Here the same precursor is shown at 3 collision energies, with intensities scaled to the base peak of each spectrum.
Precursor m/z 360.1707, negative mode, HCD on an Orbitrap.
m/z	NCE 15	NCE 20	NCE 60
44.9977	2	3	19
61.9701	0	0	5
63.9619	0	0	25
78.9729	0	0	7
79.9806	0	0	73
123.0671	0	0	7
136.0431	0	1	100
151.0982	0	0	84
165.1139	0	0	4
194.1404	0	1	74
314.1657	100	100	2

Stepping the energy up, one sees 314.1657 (C13H24N5O2S-) lose its lead to 136.0431 (C4H10NO2S-).
Give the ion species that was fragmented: [M+HCOO]-
Assigned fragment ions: 314.1657 C13H24N5O2S-, 136.0431 C4H10NO2S-, 79.9806 H2NO2S-, 63.9619 O2S-
Formula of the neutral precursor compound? C13H25N5O2S
Any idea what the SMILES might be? CCCCS(=O)(=O)NCCNc1cc(NCC)nc(C)n1
